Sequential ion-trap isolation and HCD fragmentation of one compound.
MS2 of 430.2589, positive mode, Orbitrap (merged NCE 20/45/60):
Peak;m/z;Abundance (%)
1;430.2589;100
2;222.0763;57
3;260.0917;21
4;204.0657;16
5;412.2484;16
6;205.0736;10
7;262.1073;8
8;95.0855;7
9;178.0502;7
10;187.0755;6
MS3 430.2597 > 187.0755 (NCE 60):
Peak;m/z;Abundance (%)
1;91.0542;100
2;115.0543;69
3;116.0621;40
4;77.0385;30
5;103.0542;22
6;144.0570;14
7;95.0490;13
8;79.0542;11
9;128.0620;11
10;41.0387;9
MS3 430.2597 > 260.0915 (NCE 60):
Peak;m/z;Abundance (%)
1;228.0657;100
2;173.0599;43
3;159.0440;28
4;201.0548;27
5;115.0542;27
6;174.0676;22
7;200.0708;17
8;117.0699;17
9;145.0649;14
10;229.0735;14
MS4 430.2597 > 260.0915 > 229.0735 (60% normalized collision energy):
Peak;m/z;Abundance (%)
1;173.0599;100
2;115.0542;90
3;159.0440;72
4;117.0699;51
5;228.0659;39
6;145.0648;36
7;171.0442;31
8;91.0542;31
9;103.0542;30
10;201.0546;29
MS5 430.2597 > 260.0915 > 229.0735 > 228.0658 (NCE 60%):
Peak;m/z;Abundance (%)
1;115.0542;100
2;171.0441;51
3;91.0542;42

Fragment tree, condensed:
C25H36NO5+ -(C13H25NO3)-> C12H11O2+
C25H36NO5+ -(C11H22O)-> C14H14NO4+ -(CH3O)-> C13H11NO3+ -(H)-> C13H10NO3+
Question: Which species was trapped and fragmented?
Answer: [M+H]+
Question: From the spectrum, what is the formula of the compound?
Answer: C25H35NO5
Question: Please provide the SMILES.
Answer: CC1CCC2C(C)(C)C(O)CCC2(C)C12Cc1c(O)cc3c(c1O2)CN(CCO)C3=O
Question: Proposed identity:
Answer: Stachybotramide
